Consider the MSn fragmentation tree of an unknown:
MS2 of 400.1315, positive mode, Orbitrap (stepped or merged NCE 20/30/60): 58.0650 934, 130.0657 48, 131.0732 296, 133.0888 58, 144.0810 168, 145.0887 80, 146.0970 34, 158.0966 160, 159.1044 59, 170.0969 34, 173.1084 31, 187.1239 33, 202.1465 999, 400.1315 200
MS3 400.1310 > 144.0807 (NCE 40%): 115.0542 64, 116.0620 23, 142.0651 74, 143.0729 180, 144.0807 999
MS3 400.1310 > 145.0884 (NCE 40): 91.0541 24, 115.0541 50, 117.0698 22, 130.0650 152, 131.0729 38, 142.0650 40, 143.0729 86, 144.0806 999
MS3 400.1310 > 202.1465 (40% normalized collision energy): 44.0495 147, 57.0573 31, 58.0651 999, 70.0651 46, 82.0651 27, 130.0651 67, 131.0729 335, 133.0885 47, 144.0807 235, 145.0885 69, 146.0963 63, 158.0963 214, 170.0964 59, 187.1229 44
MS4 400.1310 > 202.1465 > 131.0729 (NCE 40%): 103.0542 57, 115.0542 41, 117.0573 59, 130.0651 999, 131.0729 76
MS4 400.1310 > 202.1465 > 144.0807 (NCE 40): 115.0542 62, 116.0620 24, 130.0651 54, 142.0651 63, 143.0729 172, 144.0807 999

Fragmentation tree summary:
C18H21F3N3O2S+ -(C8H11F3N2O2S)-> C10H10N+
C18H21F3N3O2S+ -(C8H10F3N2O2S)-> C10H11N+
C18H21F3N3O2S+ -(C5H3F3NO2S)-> C13H18N2+ -(C4H9N)-> C9H9N+
C18H21F3N3O2S+ -(C5H3F3NO2S)-> C13H18N2+ -(C3H8N)-> C10H10N+
- Which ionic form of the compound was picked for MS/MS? [M+H]+
- Elemental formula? C18H20F3N3O2S
- Structure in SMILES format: c1cc(C)cc2c1N(S(=O)(=O)c1c[nH]c(C(F)(F)F)c1)C1CCN(C)CC21
